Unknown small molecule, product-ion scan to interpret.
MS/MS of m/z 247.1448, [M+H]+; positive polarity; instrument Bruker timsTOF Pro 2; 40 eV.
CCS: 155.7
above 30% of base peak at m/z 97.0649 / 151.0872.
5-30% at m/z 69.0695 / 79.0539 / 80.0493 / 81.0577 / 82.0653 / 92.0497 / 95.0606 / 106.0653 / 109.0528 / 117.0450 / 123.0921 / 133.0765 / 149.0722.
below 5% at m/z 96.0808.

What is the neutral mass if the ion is [M+H]+? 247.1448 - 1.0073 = 246.1375 Da.
Candidate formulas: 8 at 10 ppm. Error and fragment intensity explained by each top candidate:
C7H18N8S 0.0 ppm, 87%
C14H18N2O2 +2.8 ppm, 100%
C9H19ClN6 +6.3 ppm, 78%
C7H15FN8O +9.1 ppm, 98%
Rather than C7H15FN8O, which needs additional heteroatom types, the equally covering C14H18N2O2 is selected (+2.8 ppm, RDBE 7).
Sub-formulas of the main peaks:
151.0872 C8H11N2O+, loss of C6H8O
133.0765 C8H9N2+, loss of C6H10O2
123.0921 C7H11N2+, loss of C7H8O2
109.0528 C6H7NO+, loss of C8H12NO
106.0653 C7H8N+, loss of C7H11NO2
97.0649 C6H9O+, loss of C8H10N2O
92.0497 C6H6N+, loss of C8H13NO2
81.0577 C5H7N+, loss of C9H12NO2
80.0493 C5H6N+, loss of C9H13NO2
Spectrum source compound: Cc1ccc2c(n1)OCCN2C(=O)C1CC1(C)C, C14H18N2O2.
